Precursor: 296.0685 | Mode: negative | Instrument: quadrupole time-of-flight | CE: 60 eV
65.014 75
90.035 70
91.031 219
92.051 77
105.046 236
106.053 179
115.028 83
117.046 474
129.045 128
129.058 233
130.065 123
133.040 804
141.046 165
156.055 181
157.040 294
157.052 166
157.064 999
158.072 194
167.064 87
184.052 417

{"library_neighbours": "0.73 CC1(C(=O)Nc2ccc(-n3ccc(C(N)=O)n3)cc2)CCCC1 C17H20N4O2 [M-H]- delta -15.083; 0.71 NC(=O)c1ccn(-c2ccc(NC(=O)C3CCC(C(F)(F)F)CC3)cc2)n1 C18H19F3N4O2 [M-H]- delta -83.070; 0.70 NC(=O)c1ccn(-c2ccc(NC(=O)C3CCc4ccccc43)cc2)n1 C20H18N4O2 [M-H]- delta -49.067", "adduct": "[M-H]-", "formula": "C15H11N3O4", "precursor_ion": "C15H10N3O4-", "fragments": "184.052 C10H6N3O-, 141.046 C9H5N2-, 92.051 C6H6N-, 90.035 C6H4N-, 65.014 C3HN2-", "smiles": "O=C(Nc1ccc(-n2ccc(C(=O)O)n2)cc1)c1ccoc1"}
